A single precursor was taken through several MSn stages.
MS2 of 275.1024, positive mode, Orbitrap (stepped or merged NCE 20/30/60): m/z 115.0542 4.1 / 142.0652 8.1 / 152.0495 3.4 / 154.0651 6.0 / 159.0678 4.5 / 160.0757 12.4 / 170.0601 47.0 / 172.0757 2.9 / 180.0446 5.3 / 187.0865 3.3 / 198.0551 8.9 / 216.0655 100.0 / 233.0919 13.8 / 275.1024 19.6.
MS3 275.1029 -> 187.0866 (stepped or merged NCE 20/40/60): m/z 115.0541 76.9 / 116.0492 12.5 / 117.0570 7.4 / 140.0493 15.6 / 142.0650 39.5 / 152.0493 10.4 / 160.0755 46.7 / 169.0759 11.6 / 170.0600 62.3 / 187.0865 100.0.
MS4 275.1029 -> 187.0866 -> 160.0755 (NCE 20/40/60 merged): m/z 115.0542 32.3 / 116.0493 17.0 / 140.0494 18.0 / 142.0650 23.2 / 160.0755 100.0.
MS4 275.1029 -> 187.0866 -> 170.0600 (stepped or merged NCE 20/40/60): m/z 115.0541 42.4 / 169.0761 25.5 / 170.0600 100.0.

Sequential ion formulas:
C14H15N2O4+ -(C3H4O3)-> C11H11N2O+ -(CHN)-> C10H10NO+
C14H15N2O4+ -(C3H4O3)-> C11H11N2O+ -(H3N)-> C11H8NO+
Precursor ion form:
[M+H]+
Give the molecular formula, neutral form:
C14H14N2O4
What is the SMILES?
CC(=O)NC(Cc1cc(=O)[nH]c2ccccc12)C(=O)O
What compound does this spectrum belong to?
2-acetylamino-3-(2-quinolon-4-yl)propionic acid
